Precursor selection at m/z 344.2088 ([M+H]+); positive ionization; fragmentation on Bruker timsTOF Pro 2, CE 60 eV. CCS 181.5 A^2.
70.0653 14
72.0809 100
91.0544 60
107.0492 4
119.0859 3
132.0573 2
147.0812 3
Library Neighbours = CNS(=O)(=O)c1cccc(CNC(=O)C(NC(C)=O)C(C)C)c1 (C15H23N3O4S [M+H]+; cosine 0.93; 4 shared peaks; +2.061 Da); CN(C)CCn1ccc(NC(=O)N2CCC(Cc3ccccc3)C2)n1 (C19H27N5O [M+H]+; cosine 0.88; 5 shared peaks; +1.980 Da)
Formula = C18H25N5O2
Fragments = 119.0859 C9H11+; 107.0492 C7H7O+; 91.0544 C7H7+; 72.0809 C4H10N+; 70.0653 C4H8N+
Diagnostic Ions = 91.0544 = benzyl/tropylium
Smiles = CC(NC(=O)Nc1ccn(CCN(C)C)n1)C1COc2ccccc21
